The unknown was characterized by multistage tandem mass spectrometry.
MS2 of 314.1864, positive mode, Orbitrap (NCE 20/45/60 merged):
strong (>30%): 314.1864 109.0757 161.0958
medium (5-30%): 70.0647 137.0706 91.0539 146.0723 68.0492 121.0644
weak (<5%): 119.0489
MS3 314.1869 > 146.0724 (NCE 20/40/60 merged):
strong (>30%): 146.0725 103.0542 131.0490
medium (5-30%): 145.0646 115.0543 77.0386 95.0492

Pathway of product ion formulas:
C18H24N3O2+ -(C8H14N3O)-> C10H10O+
adduct	[M+H]+
formula	C18H23N3O2
smiles	COc1ccc(C2CCCN2C(=O)Cc2c(C)n[nH]c2C)cc1
